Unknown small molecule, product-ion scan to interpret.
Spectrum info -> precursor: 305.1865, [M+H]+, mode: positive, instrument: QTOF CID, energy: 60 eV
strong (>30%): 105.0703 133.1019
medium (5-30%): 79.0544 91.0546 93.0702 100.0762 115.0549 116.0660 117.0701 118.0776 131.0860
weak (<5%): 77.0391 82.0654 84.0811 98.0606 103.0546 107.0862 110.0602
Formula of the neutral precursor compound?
C17H24N2O3
Structure, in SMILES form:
Cc1cc(C)c(CC(=O)N2CCCC(O)(C(N)=O)C2)c(C)c1
